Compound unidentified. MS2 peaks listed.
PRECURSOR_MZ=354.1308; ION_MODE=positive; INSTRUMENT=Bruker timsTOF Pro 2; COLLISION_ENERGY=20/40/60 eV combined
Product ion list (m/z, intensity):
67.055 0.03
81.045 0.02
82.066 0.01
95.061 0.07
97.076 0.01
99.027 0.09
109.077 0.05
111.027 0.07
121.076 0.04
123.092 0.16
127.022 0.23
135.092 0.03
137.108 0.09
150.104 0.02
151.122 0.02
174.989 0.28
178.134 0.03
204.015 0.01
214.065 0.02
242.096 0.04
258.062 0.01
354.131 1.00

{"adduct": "[M+H]+", "neutral_mass": "353.1232", "precursor_ion": "C16H24N3O2S2+", "fragments": "242.096 C10H16N3O2S+; 174.989 C6H7O2S2+; 137.108 C8H13N2+; 123.092 C7H11N2+; 111.027 C6H7S+; 109.077 C6H9N2+; 99.027 C5H7S+; 95.061 C5H7N2+", "formula": "C16H23N3O2S2", "rdbe": "7", "groups": "sulfonamide; piperidine; thiophene; pyrazole", "smiles": "CCn1nccc1C1CCN(S(=O)(=O)c2cc(C)c(C)s2)CC1"}
